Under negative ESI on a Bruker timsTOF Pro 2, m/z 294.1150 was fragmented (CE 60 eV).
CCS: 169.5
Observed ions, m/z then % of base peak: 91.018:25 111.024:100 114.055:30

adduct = [M-H]-
formula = C15H18FNO4
smiles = O=C(O)C1CCCN1C(=O)CCCOc1ccccc1F
name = 1-[4-(2-fluorophenoxy)butanoyl]pyrrolidine-2-carboxylic acid
